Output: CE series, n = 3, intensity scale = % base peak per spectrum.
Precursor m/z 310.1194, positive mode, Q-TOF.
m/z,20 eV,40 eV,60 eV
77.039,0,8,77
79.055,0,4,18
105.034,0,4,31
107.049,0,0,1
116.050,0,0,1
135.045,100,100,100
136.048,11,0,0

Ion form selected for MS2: [M+H]+
Fragment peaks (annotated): 135.045 C8H7O2+, 105.034 C7H5O+, 79.055 C6H7+, 77.039 C6H5+
Assigned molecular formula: C17H15N3O3
Give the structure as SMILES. N#Cc1cccc(CNC(=O)NCc2ccc3c(c2)OCO3)c1
